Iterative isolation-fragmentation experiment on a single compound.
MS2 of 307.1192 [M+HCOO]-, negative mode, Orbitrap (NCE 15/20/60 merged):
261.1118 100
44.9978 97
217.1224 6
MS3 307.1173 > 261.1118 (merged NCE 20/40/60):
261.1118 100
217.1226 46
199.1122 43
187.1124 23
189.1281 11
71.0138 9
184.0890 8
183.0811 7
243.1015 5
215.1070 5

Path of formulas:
C16H19O6- -(CH2O2)-> C15H17O4-
Q: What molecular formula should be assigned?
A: C15H18O4
Q: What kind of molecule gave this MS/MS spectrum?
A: Terpene lactones
Q: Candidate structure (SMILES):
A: CC12CC3OC(=O)C(=C)C3CC1C(C)=CC(=O)C2O
Q: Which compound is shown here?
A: 8-hydroxy-5,8a-dimethyl-3-methylidene-3a,4,4a,8,9,9a-hexahydrobenzo[f][1]benzofuran-2,7-dione
